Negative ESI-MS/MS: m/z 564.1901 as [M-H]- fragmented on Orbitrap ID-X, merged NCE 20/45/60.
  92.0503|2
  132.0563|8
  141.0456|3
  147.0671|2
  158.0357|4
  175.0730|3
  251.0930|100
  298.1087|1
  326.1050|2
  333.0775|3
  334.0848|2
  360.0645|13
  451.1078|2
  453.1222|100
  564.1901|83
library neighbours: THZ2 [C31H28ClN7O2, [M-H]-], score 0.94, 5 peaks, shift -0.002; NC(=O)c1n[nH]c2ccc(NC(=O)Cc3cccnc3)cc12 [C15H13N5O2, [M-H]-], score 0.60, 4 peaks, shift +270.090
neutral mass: 565.1993
formula: C31H28ClN7O2
fragments: 453.1222 C25H18ClN6O-
name: THZ1
smiles: CN(C)CC=CC(=O)Nc1ccc(C(=O)Nc2cccc(Nc3ncc(Cl)c(-c4c[nH]c5ccccc45)n3)c2)cc1
